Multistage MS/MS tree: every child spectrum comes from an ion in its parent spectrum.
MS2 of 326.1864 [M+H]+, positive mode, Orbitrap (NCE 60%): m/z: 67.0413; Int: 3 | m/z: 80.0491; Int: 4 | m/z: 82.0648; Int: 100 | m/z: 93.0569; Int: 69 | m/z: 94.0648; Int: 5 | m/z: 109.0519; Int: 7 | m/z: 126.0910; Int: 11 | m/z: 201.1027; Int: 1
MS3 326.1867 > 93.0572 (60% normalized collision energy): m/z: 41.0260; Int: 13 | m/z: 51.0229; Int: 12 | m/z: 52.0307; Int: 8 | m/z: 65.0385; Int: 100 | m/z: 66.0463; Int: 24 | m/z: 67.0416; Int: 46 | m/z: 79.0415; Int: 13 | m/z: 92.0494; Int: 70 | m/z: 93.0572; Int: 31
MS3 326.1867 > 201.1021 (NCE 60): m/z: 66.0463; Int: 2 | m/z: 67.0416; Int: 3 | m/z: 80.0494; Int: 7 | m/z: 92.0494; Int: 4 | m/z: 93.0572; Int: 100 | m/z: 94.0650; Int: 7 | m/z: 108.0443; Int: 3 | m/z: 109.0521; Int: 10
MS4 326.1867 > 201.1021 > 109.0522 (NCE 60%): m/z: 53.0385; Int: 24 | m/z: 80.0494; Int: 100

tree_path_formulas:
C19H24N3O2+ -(C13H17N2O2)-> C6H7N+
C19H24N3O2+ -(C7H11NO)-> C12H13N2O+ -(C6H6N)-> C6H7NO+
1. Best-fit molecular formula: C19H23N3O2
2. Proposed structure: O=C(CCC1CCNC1)Nc1ccc(OCc2ccncc2)cc1
